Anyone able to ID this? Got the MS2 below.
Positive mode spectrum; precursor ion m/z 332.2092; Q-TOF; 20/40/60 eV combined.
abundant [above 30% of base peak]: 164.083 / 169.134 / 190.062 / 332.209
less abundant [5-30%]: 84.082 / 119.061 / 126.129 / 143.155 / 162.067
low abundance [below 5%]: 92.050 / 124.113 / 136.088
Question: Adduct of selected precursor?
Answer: [M+H]+
Question: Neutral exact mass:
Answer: 331.2008
Question: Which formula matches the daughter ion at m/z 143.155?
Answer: C8H19N2+
Question: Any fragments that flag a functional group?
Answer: 84.082 = tetrahydropyridinium (piperidine type)
Question: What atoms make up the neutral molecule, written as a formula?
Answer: C17H25N5O2
Question: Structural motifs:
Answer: tertiary amine, urea, piperidine, furan, pyrazole
Question: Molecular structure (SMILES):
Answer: CCCN1CCC(NC(=O)Nc2cc(-c3ccco3)nn2C)CC1
